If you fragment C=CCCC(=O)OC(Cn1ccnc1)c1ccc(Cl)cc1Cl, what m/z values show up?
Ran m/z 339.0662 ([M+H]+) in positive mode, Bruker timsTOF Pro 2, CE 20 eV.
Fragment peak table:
[69.0447,3] [C3H5N2+]
[83.0493,34] [C5H7O+]
[158.9771,4] [C7H5Cl2+]
[170.9772,41] [C8H5Cl2+]
[239.0139,11] [C11H9Cl2N2+]
[271.0295,57] [C13H13Cl2O2+]
[339.0664,100] [C16H17Cl2N2O2+]
Ion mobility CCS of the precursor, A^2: 178.1
